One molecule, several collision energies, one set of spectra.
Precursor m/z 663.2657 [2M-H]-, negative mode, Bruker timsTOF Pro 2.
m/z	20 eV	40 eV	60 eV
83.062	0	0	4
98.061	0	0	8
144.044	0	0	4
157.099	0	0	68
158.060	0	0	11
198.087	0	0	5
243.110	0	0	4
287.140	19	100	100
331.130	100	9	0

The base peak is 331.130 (C17H19N2O5-) when the collision energy is low and 287.140 (C16H19N2O3-) when it is high.
- MS2 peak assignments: 331.130 C17H19N2O5-; 287.140 C16H19N2O3-; 158.060 C10H8NO-; 157.099 C7H13N2O2-
- Assigned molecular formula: C17H20N2O5
- Structural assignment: c1c(CN2CCOC(CNC(C)=O)C2)ccc2oc(C(=O)O)cc12
